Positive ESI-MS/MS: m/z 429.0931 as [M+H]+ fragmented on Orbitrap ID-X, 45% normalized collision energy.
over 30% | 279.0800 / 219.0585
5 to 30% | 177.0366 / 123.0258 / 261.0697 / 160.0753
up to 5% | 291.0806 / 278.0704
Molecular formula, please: C21H20N2O4S2
Putative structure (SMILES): COc1ccc(-c2nc(NC(=O)CSc3ccccc3)sc2CCC(=O)O)cc1
